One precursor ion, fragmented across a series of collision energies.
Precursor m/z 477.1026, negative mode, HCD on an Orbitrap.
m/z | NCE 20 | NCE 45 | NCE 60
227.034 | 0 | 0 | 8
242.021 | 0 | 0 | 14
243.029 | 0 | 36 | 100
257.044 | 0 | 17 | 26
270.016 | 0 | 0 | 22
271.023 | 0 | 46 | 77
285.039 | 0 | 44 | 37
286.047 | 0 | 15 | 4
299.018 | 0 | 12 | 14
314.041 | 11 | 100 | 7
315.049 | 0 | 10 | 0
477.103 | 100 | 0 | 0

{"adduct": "[M-H]-", "formula": "C22H22O12", "class": "Phenylpropanoids and polyketides > Flavonoids > Flavonoid glycosides", "smiles": "COc1cc(-c2oc3cc(O)cc(O)c3c(=O)c2OC2OC(CO)C(O)C(O)C2O)ccc1O", "name": "Isorhamnetin 3-galactoside", "reported_from": "Ginkgo biloba, Brassica rapa, Anthyllis onobrychoides, among others"}
